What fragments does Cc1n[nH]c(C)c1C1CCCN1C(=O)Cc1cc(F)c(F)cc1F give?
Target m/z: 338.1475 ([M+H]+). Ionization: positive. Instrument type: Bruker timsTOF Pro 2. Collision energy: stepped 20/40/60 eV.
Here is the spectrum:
Ion at 70.0656, int. 90.6
Ion at 93.0580, int. 3.2
Ion at 97.0768, int. 6.3
Ion at 109.0769, int. 5.2
Ion at 145.0268, int. 32.4
Ion at 149.1083, int. 11.0
Ion at 242.0792, int. 21.7
Ion at 338.1482, int. 100.0
